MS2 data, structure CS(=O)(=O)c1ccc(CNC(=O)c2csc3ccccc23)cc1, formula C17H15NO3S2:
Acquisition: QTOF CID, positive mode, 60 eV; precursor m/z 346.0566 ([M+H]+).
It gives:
Product m/z	Relative intensity	Annotation
77.039	27	C6H5+
79.055	7	C6H7+
89.039	5	C7H5+
91.055	2	C7H7+
107.049	100
133.011	7	C8H5S+
161.006	5	C9H5OS+
221.042	5
250.045	2	C16H10OS+
